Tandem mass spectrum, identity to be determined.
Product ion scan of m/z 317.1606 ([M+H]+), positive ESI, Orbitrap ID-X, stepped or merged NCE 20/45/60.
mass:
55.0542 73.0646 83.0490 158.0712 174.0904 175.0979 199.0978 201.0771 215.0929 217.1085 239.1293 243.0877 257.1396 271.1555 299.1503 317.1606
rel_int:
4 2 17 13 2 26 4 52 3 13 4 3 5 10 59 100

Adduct [M+H]+ -> M = 317.1606 - 1.0073 = 316.1533 Da
Considering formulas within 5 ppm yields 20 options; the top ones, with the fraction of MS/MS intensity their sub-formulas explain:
C16H20N4O3 -0.7 ppm, 100%
C16H28O2S2 +0.8 ppm, 78%
C12H24F3N2O2P +1.8 ppm, 78%
With C16H20N4O3, the peak at m/z 175.0979 becomes C9H11N4+; with C16H28O2S2 it stays unassigned.
The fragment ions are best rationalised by C16H20N4O3 (delta -0.7 ppm, RDBE 9).
Subformula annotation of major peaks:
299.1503 C16H19N4O2+, loss of water (H2O)
271.1555 C15H19N4O+, loss of formic acid (or H2O + CO) (CH2O2)
257.1396 C14H17N4O+, loss of acetic acid (C2H4O2)
217.1085 C11H13N4O+, loss of C5H8O2
201.0771 C10H9N4O+, loss of C6H12O2
175.0979 C9H11N4+, loss of C7H10O3
158.0712 C9H8N3+, loss of C7H13NO3
83.0490 C5H7O+, loss of C11H14N4O2
55.0542 C4H7+, loss of C12H14N4O3
Each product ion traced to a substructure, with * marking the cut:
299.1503 *C(=O)CC(C)(C)CC(=O)Nc1cccc(-c2nncn2C)c1
271.1555 *CC(C)(C)CC(=O)Nc1cccc(-c2nncn2C)c1
257.1396 *C(C)(C)CC(=O)Nc1cccc(-c2nncn2C)c1
217.1085 *CC(=O)Nc1cccc(-c2nncn2C)c1
This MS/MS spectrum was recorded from Cn1cnnc1-c1cccc(NC(=O)CC(C)(C)CC(=O)O)c1, which has the formula C16H20N4O3.
